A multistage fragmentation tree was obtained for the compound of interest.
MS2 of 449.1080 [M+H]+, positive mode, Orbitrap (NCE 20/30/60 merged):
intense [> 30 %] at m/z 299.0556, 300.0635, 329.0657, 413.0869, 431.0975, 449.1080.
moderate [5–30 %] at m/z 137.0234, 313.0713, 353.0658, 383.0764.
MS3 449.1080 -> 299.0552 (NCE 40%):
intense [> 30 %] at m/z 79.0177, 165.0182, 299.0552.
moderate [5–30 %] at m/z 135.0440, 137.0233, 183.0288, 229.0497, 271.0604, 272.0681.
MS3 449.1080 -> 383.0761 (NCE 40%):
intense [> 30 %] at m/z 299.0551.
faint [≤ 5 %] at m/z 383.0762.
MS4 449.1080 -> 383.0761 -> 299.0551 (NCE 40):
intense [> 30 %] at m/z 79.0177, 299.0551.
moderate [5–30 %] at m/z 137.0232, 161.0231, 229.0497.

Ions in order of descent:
C21H21O11+ -(C5H10O5)-> C16H11O6+
C21H21O11+ -(CH6O3)-> C20H15O8+ -(C4H4O2)-> C16H11O6+
Formula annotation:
C21H20O11
Structure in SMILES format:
O=c1cc(-c2ccc(O)c(O)c2)oc2c(C3OC(CO)C(O)C(O)C3O)c(O)cc(O)c12
What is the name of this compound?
Orientin
